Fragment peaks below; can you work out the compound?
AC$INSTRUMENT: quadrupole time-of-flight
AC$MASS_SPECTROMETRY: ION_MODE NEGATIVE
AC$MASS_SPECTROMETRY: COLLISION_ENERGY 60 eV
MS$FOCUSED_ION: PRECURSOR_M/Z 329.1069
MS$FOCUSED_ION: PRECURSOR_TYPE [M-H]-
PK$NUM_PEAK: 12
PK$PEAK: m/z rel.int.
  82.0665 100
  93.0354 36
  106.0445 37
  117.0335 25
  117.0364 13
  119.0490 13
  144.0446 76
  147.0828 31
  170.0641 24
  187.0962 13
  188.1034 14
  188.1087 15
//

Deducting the [M-H]- adduct from the precursor gives 329.1069 + 1.0073 = 330.1142 Da.
Taking C16H18N4O2S from the 65 candidates at 10 ppm (-2.6 ppm error, RDBE 10).
Going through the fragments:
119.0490 C8H7O-, loss of C8H10N4OS
117.0335 C8H5O-, loss of C8H12N4OS
82.0665 C5H8N-, loss of C11H9N3O2S
Observed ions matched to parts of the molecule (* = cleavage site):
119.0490 *c1cc2ccccc2o1
117.0335 *c1cc2ccccc2o1
Compound: 3-[1-(1-benzofuran-2-yl)ethyl]-3-ethyl-1-(5-methyl-1,3,4-thiadiazol-2-yl)urea. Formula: C16H18N4O2S. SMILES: CCN(C(=O)Nc1nnc(C)s1)C(C)c1cc2ccccc2o1.
